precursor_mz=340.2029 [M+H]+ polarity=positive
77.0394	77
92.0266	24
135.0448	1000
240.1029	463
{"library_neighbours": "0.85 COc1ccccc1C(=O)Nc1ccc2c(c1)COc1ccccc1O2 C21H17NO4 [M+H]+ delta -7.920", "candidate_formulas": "C17H26FN3O3 (-0.6 ppm), C12H27ClFN7O (+1.9 ppm), C11H27FN7O2P (+2.5 ppm), C20H25N3O2 (+2.8 ppm), C10H23F2N9O2 (+4.0 ppm); 29 CHNOPSFCl formulas within 10 ppm", "formula": "C20H25N3O2", "fragments": "240.1029 C15H14NO2+; 135.0448 C8H7O2+; 77.0394 C6H5+", "diagnostic_ions": "135.0448 = methylenedioxybenzyl or methoxybenzoyl, 77.0394 = phenyl", "smiles": "COc1ccccc1C(=O)Nc1ccc(CN2CCN(C)CC2)cc1", "instrument": "Bruker timsTOF Pro 2", "collision_energy": "stepped 20/40/60 eV", "ccs": "192.3"}
